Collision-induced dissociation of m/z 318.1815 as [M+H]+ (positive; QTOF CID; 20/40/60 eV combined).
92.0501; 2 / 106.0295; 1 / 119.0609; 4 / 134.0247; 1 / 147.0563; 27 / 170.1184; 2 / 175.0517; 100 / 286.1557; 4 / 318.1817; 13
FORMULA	C17H23N3O3
FRAGMENTS	286.1557 C16H20N3O2+, 175.0517 C9H7N2O2+, 147.0563 C8H7N2O+, 119.0609 C7H7N2+
GROUPS	amide; methoxy; furan; pyrazole
NAME	1-[3-(furan-3-yl)-1-methyl-1H-pyrazole-4-carbonyl]-3-(methoxymethyl)azepane
SMILES	COCC1CCCCN(C(=O)c2cn(C)nc2-c2ccoc2)C1
